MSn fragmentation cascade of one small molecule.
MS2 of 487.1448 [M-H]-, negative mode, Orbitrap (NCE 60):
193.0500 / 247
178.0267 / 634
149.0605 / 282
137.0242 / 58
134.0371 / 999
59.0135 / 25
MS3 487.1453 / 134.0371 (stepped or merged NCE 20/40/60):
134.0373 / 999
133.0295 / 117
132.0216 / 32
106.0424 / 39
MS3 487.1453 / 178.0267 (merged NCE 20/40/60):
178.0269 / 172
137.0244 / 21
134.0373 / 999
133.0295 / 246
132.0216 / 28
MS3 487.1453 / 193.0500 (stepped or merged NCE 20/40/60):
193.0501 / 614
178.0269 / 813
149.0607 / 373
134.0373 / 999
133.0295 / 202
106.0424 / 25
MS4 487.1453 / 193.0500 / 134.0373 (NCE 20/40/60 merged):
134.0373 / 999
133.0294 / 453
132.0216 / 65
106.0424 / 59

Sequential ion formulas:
C21H27O13-, minus C13H21O11 gives C8H6O2-
C21H27O13-, minus C12H21O9 gives C9H6O4-
C21H27O13-, minus C11H18O9 gives C10H9O4-, minus C2H3O2 gives C8H6O2-
{"formula": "C21H28O13", "smiles": "COc1cc(C=CC(=O)O)ccc1OC1OC(CO)C(O)C(O)C1OC1OCC(O)(CO)C1O"}
